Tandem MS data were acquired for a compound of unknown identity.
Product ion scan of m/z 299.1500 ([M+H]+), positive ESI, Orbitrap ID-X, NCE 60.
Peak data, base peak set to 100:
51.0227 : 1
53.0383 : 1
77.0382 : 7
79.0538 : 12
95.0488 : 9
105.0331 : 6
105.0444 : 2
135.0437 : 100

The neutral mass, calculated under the [M+H]+ assumption, is 299.1500 - 1.0073 = 298.1427 Da.
Accurate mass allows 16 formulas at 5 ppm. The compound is C16H18N4O2 (-0.8 ppm, 10 rings plus double bonds).
Observed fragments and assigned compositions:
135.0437 C8H7O2+, loss of C8H12N4; methylenedioxybenzyl or methoxybenzoyl
105.0331 C7H5O+, loss of C9H14N4O
95.0488 C6H7O+, loss of C10H12N4O
79.0538 C6H7+, loss of C10H12N4O2
77.0382 C6H5+, loss of C10H14N4O2; phenyl
Annotated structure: piribedil (C16H18N4O2), c1cnc(N2CCN(Cc3ccc4c(c3)OCO4)CC2)nc1
